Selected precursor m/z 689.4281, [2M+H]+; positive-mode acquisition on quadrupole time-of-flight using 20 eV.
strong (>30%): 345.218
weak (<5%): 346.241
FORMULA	C20H28N2O3
